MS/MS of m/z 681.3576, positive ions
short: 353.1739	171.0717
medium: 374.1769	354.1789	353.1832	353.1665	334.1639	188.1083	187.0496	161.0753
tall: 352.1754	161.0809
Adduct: [2M+Na]+
Formula: C17H23N5O2
Fragments: 352.1754 C17H23N5NaO2+, 334.1639 C17H21N5NaO+, 188.1083 C12H14NO+
Name: 3-[1-(2-methoxy-5-methylphenyl)ethyl]-1-{2-[(pyrimidin-2-yl)amino]ethyl}urea
Smiles: COc1ccc(C)cc1C(C)NC(=O)NCCNc1ncccn1
Instrument: Bruker timsTOF Pro 2
Collision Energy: 60 eV
Ccs: 248.3
